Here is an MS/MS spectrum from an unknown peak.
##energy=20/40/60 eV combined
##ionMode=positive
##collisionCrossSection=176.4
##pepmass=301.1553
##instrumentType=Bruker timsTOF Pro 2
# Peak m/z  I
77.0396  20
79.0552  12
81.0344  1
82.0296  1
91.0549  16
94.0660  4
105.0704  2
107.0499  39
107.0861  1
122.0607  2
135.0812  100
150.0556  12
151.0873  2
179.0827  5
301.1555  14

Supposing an [M+H]+ ion, M works out to 301.1553 - 1.0073 = 300.1480 Da.
A 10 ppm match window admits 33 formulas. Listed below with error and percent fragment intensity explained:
C10H20N8OS -0.2 ppm, 100%
C14H21FN2O4 -1.7 ppm, 100%
C17H20N2O3 +2.1 ppm, 100%
C12H21ClN6O +5.0 ppm, 100%
C11H21N6O2P +5.5 ppm, 100%
Rather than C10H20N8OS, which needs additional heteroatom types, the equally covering C17H20N2O3 is selected (+2.1 ppm, RDBE 9).
Product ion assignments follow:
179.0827 C9H11N2O2+, loss of C8H10O
150.0556 C8H8NO2+, loss of C9H13NO
135.0812 C9H11O+, loss of C8H10N2O2
107.0499 C7H7O+, loss of C10H14N2O2
94.0660 C6H8N+, loss of C11H13NO3
91.0549 C7H7+, loss of C10H14N2O3; benzyl/tropylium
79.0552 C6H7+, loss of C11H14N2O3
77.0396 C6H5+, loss of C11H16N2O3; phenyl
Structure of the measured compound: N-[(3-ethoxyphenyl)methyl]-1-(3-methyl-1,2-oxazol-5-yl)cyclopropane-1-carboxamide, C17H20N2O3, CCOc1cccc(CNC(=O)C2(c3cc(C)no3)CC2)c1.
